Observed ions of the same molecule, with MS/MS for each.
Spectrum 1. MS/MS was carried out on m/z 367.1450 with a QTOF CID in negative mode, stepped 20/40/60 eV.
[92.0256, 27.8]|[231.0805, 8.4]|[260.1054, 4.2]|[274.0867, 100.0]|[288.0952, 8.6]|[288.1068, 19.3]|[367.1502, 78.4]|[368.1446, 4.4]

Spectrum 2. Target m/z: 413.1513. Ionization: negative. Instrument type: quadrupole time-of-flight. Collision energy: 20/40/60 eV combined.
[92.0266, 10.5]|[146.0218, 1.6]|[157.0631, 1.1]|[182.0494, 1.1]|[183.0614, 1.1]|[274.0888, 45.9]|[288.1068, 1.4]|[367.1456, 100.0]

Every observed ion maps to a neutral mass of 368.1523 from 367.1450 as [M-H]-, 368.1531 from 413.1513 as [M+HCOO]-.
1. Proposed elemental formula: C24H20N2O2
2. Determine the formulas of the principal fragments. from the [M+HCOO]- precursor, 367.1456 C24H19N2O2-, 274.0888 C18H12NO2-, 92.0266 C6H4O-
3. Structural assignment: O=C(NCc1ccc2ccccc2c1)c1cccc(OCc2cccnc2)c1
4. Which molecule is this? N-[(naphthalen-2-yl)methyl]-3-[(pyridin-3-yl)methoxy]benzamide
